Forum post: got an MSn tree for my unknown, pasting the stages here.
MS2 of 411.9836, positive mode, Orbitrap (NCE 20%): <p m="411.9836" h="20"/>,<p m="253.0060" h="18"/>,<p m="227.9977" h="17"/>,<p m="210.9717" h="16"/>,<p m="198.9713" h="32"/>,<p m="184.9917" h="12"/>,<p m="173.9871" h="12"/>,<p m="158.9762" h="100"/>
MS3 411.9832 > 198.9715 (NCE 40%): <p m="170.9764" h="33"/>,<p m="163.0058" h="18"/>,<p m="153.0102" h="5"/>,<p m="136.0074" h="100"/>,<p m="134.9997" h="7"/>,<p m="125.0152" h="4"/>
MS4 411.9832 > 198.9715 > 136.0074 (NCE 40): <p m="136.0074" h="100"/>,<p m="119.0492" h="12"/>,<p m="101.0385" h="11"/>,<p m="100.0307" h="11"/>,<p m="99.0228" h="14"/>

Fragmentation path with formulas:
C19H14Cl4NO+ -(C10H9Cl2N)-> C9H5Cl2O+ -(CClO)-> C8H5Cl+
{"adduct": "[M+H]+", "formula": "C19H13Cl4NO", "smiles": "c1(Cl)cc(C=C2CNCC(=Cc3ccc(Cl)c(Cl)c3)C2=O)ccc1Cl"}
